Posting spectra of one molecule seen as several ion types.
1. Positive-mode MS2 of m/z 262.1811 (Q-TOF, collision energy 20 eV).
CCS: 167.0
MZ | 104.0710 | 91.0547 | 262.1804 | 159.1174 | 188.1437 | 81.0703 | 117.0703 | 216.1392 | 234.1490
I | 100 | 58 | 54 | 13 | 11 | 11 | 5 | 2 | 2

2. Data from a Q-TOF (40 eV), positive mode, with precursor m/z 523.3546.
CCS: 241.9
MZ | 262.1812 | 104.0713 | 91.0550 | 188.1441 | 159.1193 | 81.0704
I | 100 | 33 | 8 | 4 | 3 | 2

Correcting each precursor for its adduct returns 261.1738 from 262.1811 as [M+H]+, 261.1737 from 523.3546 as [2M+H]+.
Molecular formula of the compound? C16H23NO2. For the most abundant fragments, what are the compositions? from the [M+H]+ precursor, 188.1437 C13H18N+; 159.1174 C12H15+; 104.0710 C4H10NO2+; 91.0547 C7H7+; 81.0703 C6H9+. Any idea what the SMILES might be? CCOCC(=O)NC1CCC(Cc2ccccc2)C1.
